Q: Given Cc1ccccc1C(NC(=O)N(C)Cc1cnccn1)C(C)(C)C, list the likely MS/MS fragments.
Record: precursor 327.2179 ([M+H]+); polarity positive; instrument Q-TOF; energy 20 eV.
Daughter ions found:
MINOR (≤ 5 %):
167.093 [C7H11N4O+]
INTERMEDIATE (5–30 %):
105.070 [C8H9+] 161.133 [C12H17+] 119.086
DOMINANT (> 30 %):
124.088 [C6H10N3+]
